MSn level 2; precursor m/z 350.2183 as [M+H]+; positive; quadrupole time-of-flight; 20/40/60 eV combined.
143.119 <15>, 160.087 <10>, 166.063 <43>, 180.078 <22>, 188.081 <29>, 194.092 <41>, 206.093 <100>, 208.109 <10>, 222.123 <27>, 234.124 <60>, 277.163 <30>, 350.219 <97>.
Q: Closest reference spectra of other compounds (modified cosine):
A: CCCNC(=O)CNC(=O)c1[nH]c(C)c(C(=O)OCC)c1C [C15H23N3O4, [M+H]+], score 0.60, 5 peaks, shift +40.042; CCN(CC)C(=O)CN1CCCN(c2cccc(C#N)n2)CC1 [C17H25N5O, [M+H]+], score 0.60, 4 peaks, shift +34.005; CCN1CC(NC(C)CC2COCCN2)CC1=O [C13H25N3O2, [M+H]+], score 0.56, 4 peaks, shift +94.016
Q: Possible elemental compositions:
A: C17H27N5O3 (-1.0 ppm), C16H31NO7 (+2.8 ppm), C17H32FNO3S (+6.7 ppm); 18 CHNOPSFCl formulas within 10 ppm
Q: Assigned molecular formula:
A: C17H27N5O3
Q: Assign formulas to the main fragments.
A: 234.124 C12H16N3O2+, 206.093 C10H12N3O2+, 194.092 C9H12N3O2+, 188.081 C10H10N3O+, 180.078 C8H10N3O2+, 166.063 C7H8N3O2+, 160.087 C9H10N3+, 143.119 C7H15N2O+
Q: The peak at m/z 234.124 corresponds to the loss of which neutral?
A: C5H12N2O
Q: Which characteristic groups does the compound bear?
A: ester; amide; tertiary amine; pyrimidine
Q: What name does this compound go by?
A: ethyl 2-{4-[(dimethylcarbamoyl)methyl]-1,4-diazepan-1-yl}-4-methylpyrimidine-5-carboxylate
Q: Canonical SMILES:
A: C1CN(CC(=O)N(C)C)CCCN1c1ncc(C(=O)OCC)c(C)n1
